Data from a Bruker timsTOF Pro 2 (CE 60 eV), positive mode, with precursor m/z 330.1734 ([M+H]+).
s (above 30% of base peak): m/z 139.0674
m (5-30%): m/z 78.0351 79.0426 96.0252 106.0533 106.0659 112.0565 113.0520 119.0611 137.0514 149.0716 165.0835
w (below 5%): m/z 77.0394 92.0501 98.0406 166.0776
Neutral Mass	329.1652
Precursor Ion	C17H21FN5O+
Fragments	166.0776 C8H9FN3+, 165.0835 C9H10FN2+, 149.0716 C8H9N2O+, 139.0674 C7H8FN2+, 137.0514 C7H6FN2+, 113.0520 C5H6FN2+, 98.0406 C5H5FN+, 96.0252 C5H3FN+
Formula	C17H20FN5O
Rdbe	10
Groups	aniline nitrogen; urea; pyridine; piperazine; aryl fluoride
Smiles	CC(NC(=O)N1CCN(c2ncccc2F)CC1)c1cccnc1
